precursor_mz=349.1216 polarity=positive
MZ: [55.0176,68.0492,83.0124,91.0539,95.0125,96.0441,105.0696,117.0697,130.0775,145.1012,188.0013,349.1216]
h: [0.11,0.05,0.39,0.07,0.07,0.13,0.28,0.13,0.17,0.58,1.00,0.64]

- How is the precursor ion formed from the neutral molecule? [M+H]+
- Formula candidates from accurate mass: C17H20N2O4S (-0.2 ppm), C12H18ClF5N4 (+0.9 ppm), C12H21ClN6O2S (+2.3 ppm), C16H18FN4O2P (-2.3 ppm); 52 CHNOPSFCl formulas within 5 ppm
- What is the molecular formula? C17H20N2O4S
- SMILES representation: CNS(=O)(=O)c1cc(C(=O)N2CCC(c3ccccc3C)C2)co1
- MS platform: Orbitrap ID-X
- CE: NCE 20/30/60 merged
